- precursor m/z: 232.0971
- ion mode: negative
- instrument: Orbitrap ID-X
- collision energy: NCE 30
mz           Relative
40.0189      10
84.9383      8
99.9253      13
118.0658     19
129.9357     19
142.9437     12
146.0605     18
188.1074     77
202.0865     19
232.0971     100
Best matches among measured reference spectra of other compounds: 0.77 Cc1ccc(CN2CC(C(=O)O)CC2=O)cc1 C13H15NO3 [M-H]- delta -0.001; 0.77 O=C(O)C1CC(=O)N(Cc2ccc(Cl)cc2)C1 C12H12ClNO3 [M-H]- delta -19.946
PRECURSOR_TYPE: [M-H]-
Neutral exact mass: 233.1052
Top-ranked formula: C13H15NO3
SMILES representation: CC(c1ccccc1)N1CC(C(=O)O)CC1=O
